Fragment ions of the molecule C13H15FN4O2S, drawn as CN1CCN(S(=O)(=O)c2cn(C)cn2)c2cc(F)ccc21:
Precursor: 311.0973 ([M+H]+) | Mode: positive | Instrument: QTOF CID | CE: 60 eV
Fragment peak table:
strong (>30%): 149.051 150.059 83.061 124.056
medium (5-30%): 165.083 97.045 95.030 122.041 96.038 137.052 77.040 81.046 164.075 109.045 82.053
weak (<5%): 145.077 163.067 136.056 83.030 110.041
